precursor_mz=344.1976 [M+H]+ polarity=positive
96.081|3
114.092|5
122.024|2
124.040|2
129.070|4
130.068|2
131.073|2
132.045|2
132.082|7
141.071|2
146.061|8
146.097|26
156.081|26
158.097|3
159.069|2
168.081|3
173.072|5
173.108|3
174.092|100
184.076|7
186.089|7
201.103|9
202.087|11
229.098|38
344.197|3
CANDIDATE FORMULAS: C14H28F3N3OS (-0.6 ppm), C11H27ClFN7O2 (+1.3 ppm), C19H25N3O3 (+2.1 ppm), C13H27F2N3O5 (-4.5 ppm); 40 CHNOPSFCl formulas within 10 ppm
FORMULA: C19H25N3O3
PRECURSOR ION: C19H26N3O3+
FRAGMENTS: 229.098 C13H13N2O2+, 174.092 C11H12NO+, 146.097 C10H12N+
GROUPS: amide; alcohol; tertiary amine; benzene ring; piperidine
SMILES: CCc1ocnc1C(=O)Nc1cccc(CN2CCC(CO)CC2)c1
INSTRUMENT: Bruker timsTOF Pro 2
COLLISION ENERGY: 40 eV
CCS: 181.5
